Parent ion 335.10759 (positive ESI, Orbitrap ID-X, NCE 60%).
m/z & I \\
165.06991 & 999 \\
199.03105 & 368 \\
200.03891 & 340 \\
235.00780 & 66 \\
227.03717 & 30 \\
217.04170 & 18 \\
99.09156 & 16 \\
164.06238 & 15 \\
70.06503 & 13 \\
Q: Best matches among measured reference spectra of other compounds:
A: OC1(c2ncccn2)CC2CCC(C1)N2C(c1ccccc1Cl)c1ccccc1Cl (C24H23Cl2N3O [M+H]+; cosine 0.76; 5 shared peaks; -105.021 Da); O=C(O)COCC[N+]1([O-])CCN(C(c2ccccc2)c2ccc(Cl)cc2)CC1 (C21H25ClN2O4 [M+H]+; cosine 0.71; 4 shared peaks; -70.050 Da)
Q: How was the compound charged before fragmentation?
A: [M+H]+
Q: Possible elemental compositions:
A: C18H20Cl2N2 (-0.1 ppm), C9H15F5N6S (+1.2 ppm), C16H16ClFN4O (+1.9 ppm), C9H24ClN4O3PS (+2.4 ppm), C24H14O2 (+2.8 ppm); 44 CHNOPSFCl formulas within 5 ppm
Q: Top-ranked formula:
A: C18H20Cl2N2
Q: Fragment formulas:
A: 235.00780 C13H9Cl2+; 200.03891 C13H9Cl+; 199.03105 C13H8Cl+; 165.06991 C13H9+
Q: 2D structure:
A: CN1CCN(C(c2cccc(Cl)c2)c2ccccc2Cl)CC1
